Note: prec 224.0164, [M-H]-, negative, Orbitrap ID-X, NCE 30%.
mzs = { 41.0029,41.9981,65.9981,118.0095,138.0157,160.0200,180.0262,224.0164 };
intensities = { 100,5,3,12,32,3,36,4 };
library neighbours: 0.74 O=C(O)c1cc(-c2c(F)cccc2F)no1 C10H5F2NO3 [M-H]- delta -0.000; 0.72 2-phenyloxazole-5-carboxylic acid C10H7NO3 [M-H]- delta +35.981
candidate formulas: C10H5F2NO3 (-0.3 ppm), C7H10Cl2FN3 (+0.4 ppm), C7H12ClNO3S (+4.6 ppm), C13H4FNO2 (+4.8 ppm); 8 CHNOPSFCl formulas within 5 ppm
formula: C10H5F2NO3
neutral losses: CO2 (carbon dioxide) to 180.0262
smiles: O=C(O)c1cc(-c2cc(F)ccc2F)no1
name: 3-(2,5-difluorophenyl)-1,2-oxazole-5-carboxylic acid
